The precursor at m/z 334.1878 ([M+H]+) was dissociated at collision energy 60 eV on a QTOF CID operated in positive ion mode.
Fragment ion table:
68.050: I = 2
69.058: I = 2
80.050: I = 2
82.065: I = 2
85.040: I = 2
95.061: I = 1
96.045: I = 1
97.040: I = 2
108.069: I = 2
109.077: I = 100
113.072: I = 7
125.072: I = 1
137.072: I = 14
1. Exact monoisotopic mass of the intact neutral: 333.1801
2. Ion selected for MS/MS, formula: C16H24N5O3+
3. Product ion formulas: 137.072 C7H9N2O+; 113.072 C5H9N2O+; 109.077 C6H9N2+
4. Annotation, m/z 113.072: C5H9N2O+
5. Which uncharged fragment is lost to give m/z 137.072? C9H15N3O2
6. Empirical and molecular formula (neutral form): C16H23N5O3
7. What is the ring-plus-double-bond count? 8
8. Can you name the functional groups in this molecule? amide, pyrazole
9. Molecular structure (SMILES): CCn1cc(OC2COCC2NC(=O)Cc2c(C)n[nH]c2C)cn1
